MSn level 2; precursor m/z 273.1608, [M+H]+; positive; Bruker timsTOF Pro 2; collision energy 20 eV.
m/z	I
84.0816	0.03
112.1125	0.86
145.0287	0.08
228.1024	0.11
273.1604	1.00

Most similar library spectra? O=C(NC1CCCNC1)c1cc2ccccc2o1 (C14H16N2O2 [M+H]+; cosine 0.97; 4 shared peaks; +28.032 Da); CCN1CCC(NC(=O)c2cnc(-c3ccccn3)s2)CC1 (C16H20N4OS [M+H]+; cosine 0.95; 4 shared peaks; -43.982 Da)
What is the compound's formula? C16H20N2O2
Fragment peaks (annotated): 228.1024 C14H14NO2+, 145.0287 C9H5O2+, 112.1125 C7H14N+
What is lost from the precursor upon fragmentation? C2H7N (dimethylamine or ethylamine) to 228.1024
Give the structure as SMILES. c1ccc2occ(C(=O)NC3CCCN(CC)C3)c2c1
